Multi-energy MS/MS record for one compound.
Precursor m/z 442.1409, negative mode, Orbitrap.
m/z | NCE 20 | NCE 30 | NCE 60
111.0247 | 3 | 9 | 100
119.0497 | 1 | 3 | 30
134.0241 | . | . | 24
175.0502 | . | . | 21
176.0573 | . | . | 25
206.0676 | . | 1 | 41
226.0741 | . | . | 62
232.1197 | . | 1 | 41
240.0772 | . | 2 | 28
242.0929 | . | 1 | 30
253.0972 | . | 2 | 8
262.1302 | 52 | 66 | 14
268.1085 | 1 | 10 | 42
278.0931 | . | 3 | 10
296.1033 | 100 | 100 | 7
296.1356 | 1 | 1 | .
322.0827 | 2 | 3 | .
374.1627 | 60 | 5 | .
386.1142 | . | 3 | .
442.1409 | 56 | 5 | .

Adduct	[M-H]-
Fragments	296.1033 C16H14N3O3-, 278.0931 C16H12N3O2-, 268.1085 C15H14N3O2-, 242.0929 C13H12N3O2-, 240.0772 C13H10N3O2-, 175.0502 C9H7N2O2-, 134.0241 C7H4NO2-, 119.0497 C8H7O-
Formula	C25H21N3O5
Smiles	CC1Oc2ccc(NC(=O)c3cccc(NC(=O)C4Cc5ccccc5O4)c3)cc2NC1=O
